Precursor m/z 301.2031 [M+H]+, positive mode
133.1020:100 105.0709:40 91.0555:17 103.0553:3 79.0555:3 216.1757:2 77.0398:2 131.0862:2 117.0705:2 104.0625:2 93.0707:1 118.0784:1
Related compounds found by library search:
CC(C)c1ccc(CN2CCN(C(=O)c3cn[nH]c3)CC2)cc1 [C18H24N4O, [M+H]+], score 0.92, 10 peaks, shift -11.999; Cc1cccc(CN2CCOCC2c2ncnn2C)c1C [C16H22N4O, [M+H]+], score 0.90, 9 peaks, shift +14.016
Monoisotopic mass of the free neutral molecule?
300.1950
Which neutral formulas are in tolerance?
C17H24N4O (+2.7 ppm), C11H26F2N4O3 (-4.9 ppm), C14H28N4OS (-8.5 ppm); 11 CHNOPSFCl formulas within 10 ppm
What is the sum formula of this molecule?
C17H24N4O
Which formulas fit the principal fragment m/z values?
133.1020 C10H13+; 105.0709 C8H9+; 91.0555 C7H7+
Anything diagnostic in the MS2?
91.0555 = benzyl/tropylium, 77.0398 = phenyl
Structure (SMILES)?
CCCc1cccc(CN2CCC(O)(Cn3ccnn3)C2)c1
Which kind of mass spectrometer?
Bruker timsTOF Pro 2
Collision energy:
40 eV
Collision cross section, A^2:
175.1
